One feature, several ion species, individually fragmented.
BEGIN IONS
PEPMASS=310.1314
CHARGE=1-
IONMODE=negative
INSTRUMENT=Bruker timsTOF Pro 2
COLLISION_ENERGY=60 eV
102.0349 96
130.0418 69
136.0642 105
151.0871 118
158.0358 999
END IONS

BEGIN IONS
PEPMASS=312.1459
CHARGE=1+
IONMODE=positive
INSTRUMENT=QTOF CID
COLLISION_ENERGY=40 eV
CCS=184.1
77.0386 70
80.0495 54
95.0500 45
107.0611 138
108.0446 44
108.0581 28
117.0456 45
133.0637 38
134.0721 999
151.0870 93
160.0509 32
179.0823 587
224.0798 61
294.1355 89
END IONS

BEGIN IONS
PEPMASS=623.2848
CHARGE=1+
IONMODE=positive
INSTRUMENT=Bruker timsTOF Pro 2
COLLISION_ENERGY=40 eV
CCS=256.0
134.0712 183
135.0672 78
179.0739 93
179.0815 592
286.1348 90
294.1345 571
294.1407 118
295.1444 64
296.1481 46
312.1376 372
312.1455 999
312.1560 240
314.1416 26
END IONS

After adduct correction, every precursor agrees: 311.1387 from 310.1314 as [M-H]-; 311.1386 from 312.1459 as [M+H]+; 311.1388 from 623.2848 as [2M+H]+.
formula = C16H17N5O2
fragments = from the [M+H]+ precursor, 294.1355 C16H16N5O+; 179.0823 C9H11N2O2+; 151.0870 C8H11N2O+; 134.0721 C7H8N3+; 107.0611 C6H7N2+
smiles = c12ccc(NC(=O)c3c(CC)c(CC)n[nH]c3=O)cc1cn[nH]2
name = 5,6-diethyl-N-(1H-indazol-5-yl)-3-oxo-2,3-dihydropyridazine-4-carboxamide
